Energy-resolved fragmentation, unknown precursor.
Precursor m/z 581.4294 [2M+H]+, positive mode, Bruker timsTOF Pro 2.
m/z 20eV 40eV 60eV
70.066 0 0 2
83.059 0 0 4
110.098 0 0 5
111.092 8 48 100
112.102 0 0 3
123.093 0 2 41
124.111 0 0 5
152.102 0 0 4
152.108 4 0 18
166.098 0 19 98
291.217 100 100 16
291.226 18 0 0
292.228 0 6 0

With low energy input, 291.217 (C16H27N4O+) is the prominent product ion; with high energy input, 111.092 (C6H11N2+) is.
Fragments: 291.217 C16H27N4O+, 166.098 C8H12N3O+, 152.108 C9H14NO+, 123.093 C7H11N2+, 111.092 C6H11N2+
Formula: C16H26N4O
Smiles: CCc1nn(C)cc1CNC(=O)N1CCCC(C2CC2)C1
